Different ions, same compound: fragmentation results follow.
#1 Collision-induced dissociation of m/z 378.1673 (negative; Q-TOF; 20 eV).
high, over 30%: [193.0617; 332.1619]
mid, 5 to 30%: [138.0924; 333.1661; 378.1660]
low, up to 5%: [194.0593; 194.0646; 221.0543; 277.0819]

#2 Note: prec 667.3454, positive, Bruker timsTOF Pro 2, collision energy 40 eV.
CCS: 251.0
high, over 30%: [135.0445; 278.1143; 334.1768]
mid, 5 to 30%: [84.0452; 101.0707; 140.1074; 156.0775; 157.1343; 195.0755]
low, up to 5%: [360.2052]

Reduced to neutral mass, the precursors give 333.1691 from 378.1673 as [M+HCOO]-; 333.1691 from 667.3454 as [2M+H]+.
Suggest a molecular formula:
C17H23N3O4
Peak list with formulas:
from the [2M+H]+ precursor, 334.1768 C17H24N3O4+; 278.1143 C13H16N3O4+; 195.0755 C9H11N2O3+; 156.0775 C6H10N3O2+; 135.0445 C8H7O2+
Enter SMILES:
CC(C)(C)N1CC(NC(=O)NCc2ccc3c(c2)OCO3)CC1=O
